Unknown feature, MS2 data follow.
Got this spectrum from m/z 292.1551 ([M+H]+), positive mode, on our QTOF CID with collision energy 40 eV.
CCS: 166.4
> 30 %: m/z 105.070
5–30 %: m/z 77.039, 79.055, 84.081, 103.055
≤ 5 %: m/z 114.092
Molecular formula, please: C16H21NO4. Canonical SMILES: O=C(O)C1CCCCN1C(=O)COCCc1ccccc1.
